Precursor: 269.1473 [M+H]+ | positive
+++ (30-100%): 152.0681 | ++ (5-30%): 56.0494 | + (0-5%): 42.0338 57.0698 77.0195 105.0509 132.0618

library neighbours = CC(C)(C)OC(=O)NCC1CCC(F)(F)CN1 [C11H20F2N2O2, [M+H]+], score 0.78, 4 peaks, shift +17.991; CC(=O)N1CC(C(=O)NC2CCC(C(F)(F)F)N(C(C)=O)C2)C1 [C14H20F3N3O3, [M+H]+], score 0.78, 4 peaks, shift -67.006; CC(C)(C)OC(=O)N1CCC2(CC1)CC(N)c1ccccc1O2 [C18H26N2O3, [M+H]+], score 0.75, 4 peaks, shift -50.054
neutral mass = 268.1399
formula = C11H19F3N2O2
rdbe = 2
groups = secondary amine, carbamate, piperidine, trifluoromethyl
smiles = CC(C)(C)OC(=O)NC1CNCC(C(F)(F)F)C1
name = cis-3-(Boc-amino)-5-(trifluormethyl)piperidine
instrument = Orbitrap ID-X
collision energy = 60% (normalized)
